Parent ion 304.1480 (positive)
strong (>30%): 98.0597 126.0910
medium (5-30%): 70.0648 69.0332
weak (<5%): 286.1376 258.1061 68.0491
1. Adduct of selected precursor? [M+H]+
2. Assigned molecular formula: C16H21N3OS
3. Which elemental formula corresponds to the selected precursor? C16H22N3OS+
4. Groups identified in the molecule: lactam; benzene ring; thiazole
5. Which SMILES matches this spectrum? c12cccc(CC)c1nc(NCCCN1CCCC1=O)s2
6. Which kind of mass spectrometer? Orbitrap ID-X
7. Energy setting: 60% (normalized)
